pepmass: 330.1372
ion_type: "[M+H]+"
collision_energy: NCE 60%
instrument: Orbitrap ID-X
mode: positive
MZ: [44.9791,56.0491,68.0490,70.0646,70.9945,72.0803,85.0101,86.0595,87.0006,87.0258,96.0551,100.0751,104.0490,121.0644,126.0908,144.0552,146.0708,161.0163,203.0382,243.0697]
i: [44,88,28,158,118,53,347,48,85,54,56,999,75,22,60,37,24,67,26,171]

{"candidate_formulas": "C13H17F2N5O3 (-0.1 ppm), C10H24ClN5O3S (+3.3 ppm), C16H19N5OS (-3.4 ppm); 21 CHNOPSFCl formulas within 5 ppm", "formula": "C16H19N5OS", "precursor_ion": "C16H20N5OS+", "fragments": "243.0697 C12H11N4S+, 100.0751 C5H10NO+, 70.0646 C4H8N+", "diagnostic_ions": "100.0751 = methylene-morpholinium", "groups": "tertiary amine, benzene ring, morpholine", "smiles": "c1ccc(-c2nnc3sc(CCCN4CCOCC4)nn23)cc1"}
